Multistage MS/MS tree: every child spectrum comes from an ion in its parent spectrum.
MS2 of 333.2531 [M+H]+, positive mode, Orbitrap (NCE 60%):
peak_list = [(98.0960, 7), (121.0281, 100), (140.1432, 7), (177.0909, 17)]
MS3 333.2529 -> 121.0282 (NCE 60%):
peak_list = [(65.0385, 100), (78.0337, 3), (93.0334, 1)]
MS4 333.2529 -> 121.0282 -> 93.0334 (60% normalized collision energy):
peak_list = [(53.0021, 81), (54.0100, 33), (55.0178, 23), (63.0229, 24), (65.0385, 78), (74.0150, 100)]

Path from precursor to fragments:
C20H33N2O2+ -(C13H28N2)-> C7H5O2+ -(CO)-> C6H5O+
Which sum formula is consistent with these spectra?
C20H32N2O2
Output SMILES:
CCCCOc1ccc(C(=O)NCC2CCN(C(C)C)CC2)cc1
